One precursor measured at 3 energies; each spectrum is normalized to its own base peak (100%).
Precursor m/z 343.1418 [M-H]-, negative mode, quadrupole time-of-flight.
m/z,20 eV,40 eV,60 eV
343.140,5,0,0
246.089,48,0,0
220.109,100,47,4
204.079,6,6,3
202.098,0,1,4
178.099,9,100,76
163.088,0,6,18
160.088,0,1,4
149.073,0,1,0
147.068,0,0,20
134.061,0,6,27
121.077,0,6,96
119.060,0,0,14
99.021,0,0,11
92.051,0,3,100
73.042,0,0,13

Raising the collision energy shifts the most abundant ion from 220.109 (C11H14N3O2-) to 92.051 (C6H6N-).
Suggest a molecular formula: C17H20N4O4. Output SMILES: CC(=O)Nc1cccc(CNC(=O)CNC(=O)NCc2ccco2)c1.
